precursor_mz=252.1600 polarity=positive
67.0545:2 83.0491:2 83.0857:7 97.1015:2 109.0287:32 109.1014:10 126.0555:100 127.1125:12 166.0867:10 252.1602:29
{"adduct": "[M+H]+", "neutral_mass": "251.1521", "formula": "C14H21NO3", "fragments": "127.1125 C8H15O+; 126.0555 C6H8NO2+; 109.0287 C6H5O2+", "smiles": "CCC(NC(=O)c1ccc(C)o1)C1CCOCC1", "instrument": "Bruker timsTOF Pro 2", "collision_energy": "20 eV", "ccs": "156.1"}
